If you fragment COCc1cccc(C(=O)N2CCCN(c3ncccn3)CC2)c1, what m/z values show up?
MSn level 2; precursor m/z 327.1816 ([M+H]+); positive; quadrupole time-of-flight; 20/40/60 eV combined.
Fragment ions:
mz,intensity
77.0392,5
89.0389,49
91.0544,9
119.0495,9
121.0651,17
149.0605,100
295.1559,17
327.1824,57
CCS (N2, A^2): 171.8
